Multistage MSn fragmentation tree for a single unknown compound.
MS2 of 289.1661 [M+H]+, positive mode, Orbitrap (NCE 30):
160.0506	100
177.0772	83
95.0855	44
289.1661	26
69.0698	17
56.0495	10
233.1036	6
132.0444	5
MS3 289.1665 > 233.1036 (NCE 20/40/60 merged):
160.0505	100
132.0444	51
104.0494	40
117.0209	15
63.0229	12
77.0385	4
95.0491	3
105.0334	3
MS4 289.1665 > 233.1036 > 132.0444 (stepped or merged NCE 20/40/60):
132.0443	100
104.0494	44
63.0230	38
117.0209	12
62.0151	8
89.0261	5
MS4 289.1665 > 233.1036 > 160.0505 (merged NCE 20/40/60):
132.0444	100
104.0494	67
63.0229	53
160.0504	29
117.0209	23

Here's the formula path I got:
C15H21N4O2+ -(C4H8)-> C11H13N4O2+ -(C3H7NO)-> C8H6N3O+
FORMULA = C15H20N4O2
SMILES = c1(C(=O)NC2CCOC(C)(C)C2)ccc2c(c1)nnn2C
